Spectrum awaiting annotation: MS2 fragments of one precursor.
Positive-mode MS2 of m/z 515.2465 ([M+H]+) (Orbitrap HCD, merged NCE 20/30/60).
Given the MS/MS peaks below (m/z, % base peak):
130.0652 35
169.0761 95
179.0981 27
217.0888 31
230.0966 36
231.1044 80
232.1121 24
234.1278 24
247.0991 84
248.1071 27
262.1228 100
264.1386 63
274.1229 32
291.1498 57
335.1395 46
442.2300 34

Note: [M+H]+ assumed; M = 515.2465 - 1.0073 = 514.2392 Da.
Formula: C30H31FN4O3, +2.3 ppm, RDBE 17 (one of 142 candidates at 5 ppm).
Taking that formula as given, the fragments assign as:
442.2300 C28H29FN3O+, loss of C2H3NO2
335.1395 C20H19N2O3+, loss of C10H13FN2
274.1229 C19H16NO+, loss of C11H16FN3O2
264.1386 C18H18NO+, loss of C12H14FN3O2
262.1228 C18H16NO+, loss of C12H16FN3O2
248.1071 C17H14NO+, loss of C13H18FN3O2
230.0966 C17H12N+, loss of C13H20FN3O3
169.0761 C11H9N2+, loss of C19H23FN2O3
130.0652 C9H8N+, loss of C21H24FN3O3; indolylmethyl (quinolinium)
Which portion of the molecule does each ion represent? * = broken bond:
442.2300 *Cc1c(C(*)c2ccc(OC)c(CN3CCN(c4ccccc4F)CC3)c2)[nH]c2ccccc12
335.1395 *Cc1cc(C2NC(C(=O)O)Cc3c2[nH]c2ccccc32)ccc1OC
169.0761 *C1Cc2c([nH]c3ccccc23)C(*)N1
130.0652 *Cc1c(*)[nH]c2ccccc12
What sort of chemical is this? Alkaloids and derivatives > Harmala alkaloids
Top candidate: trans-Ned 19, C30H31FN4O3, SMILES COc1ccc(C2NC(C(=O)O)Cc3c2[nH]c2ccccc32)cc1CN1CCN(c2ccccc2F)CC1
